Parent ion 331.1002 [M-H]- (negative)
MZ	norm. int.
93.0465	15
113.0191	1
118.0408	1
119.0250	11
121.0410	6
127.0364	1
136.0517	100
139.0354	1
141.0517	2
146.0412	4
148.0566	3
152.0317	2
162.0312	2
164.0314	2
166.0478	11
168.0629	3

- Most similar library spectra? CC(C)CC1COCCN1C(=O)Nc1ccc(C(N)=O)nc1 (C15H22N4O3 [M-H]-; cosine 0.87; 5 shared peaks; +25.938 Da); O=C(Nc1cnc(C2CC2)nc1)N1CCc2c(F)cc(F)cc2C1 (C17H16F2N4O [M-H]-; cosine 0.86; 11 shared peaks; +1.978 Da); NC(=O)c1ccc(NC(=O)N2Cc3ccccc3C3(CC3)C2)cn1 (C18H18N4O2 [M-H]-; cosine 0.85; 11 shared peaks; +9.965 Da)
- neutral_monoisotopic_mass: 332.1085
- What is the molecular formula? C16H14F2N4O2
- Groups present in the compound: amide, urea, benzene ring, pyridine, aryl fluoride
- Give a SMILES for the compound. c1(F)cc(F)cc2c1CCN(C(=O)Nc1ccc(C(N)=O)nc1)C2
- Which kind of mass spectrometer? Bruker timsTOF Pro 2
- Energy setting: 40 eV
- CCS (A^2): 178.2
